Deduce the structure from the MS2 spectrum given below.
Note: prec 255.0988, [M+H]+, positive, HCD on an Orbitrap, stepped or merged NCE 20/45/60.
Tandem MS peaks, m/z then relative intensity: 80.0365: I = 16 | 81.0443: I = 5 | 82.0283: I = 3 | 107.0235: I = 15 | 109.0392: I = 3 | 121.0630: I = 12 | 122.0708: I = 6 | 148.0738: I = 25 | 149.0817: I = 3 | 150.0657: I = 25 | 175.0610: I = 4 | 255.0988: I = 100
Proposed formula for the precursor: C12H11N6O+
The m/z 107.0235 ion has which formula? C5H3N2O+
Which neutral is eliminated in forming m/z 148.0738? C5H3N2O
Formula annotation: C12H10N6O
Q: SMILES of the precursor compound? Cc1nc2ccc(NC(=O)c3cncnc3)cn2n1
